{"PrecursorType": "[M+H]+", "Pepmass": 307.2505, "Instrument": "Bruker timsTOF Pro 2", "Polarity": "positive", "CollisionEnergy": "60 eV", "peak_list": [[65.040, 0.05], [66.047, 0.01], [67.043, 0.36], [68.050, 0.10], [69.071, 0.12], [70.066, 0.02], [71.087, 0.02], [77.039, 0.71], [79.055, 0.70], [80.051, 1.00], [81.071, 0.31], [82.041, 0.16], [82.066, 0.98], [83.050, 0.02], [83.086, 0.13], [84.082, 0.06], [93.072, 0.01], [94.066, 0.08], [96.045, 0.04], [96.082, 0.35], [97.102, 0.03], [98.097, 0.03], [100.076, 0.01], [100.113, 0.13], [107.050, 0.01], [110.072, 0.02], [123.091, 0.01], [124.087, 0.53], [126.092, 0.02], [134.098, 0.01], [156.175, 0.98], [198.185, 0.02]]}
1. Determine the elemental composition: C17H30N4O
2. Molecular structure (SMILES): CC(C)(C)C1CCCN(C(=O)CCCCc2c[nH]nn2)CC1
